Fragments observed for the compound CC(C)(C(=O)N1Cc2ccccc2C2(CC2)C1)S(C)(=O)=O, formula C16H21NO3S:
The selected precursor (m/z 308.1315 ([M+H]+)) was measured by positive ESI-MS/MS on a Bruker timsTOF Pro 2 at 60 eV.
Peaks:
LARGE (over 30%) | 128.063
MEDIUM (5 to 30%) | 115.055,127.055,130.066,141.070,143.075,158.097
SMALL (up to 5%) | 77.039,91.055,102.047
